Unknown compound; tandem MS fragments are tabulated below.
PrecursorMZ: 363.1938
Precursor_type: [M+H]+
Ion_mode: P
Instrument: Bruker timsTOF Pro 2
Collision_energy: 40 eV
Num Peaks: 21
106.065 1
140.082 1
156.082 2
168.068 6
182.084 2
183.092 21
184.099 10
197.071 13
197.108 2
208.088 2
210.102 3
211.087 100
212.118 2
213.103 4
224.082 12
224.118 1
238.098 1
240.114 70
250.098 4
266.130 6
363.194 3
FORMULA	C20H22N6O
SMILES	Cc1nc(C)n(C2CN(C(=O)c3ccc(N(C)c4ccccc4)nc3)C2)n1
